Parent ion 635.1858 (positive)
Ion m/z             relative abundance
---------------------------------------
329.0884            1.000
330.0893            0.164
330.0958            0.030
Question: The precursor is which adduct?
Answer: [2M+Na]+
Question: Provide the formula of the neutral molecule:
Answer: C16H13F3N2O
Question: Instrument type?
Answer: Bruker timsTOF Pro 2
Question: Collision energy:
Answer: 20 eV
Question: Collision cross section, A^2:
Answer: 250.8
